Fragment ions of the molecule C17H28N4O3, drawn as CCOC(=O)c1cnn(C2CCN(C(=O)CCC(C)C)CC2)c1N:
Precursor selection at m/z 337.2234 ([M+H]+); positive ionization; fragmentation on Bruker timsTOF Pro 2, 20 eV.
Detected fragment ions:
<pre>
84.0808 : 36 C5H10N+
156.0773 : 4 C6H10N3O2+
168.0772 : 6 C7H10N3O2+
182.1547 : 17 C11H20NO+
239.1510 : 29 C11H19N4O2+
291.1822 : 55 C15H23N4O2+
337.2237 : 100 C17H29N4O3+
</pre>
CCS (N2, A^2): 183.2
